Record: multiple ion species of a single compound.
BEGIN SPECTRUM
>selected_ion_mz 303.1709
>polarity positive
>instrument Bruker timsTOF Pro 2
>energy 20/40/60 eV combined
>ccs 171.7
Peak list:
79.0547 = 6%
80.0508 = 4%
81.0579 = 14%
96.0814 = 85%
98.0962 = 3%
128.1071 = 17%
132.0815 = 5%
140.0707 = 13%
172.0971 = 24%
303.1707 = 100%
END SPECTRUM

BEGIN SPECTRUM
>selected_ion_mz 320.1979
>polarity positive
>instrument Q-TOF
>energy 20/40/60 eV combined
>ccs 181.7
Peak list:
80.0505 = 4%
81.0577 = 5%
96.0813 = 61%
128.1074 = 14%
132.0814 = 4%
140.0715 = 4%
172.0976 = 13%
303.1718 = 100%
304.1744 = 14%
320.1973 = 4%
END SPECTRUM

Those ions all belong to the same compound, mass 319.1902 from 303.1709 as [M+H-NH3]+; 319.1906 from 320.1979 as [M+H]+.
- Top-ranked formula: C17H25N3O3
- Dominant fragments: from the [M+H]+ precursor, 303.1718 C17H23N2O3+, 172.0976 C8H14NO3+, 128.1074 C7H14NO+, 96.0813 C6H10N+, 81.0577 C5H7N+
- What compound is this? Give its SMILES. C1(N)c2ccccc2CC1NC(=O)N1CCC(O)(COC)CC1
- Known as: N-[(1R,2R)-1-amino-2,3-dihydro-1H-inden-2-yl]-4-hydroxy-4-(methoxymethyl)piperidine-1-carboxamide
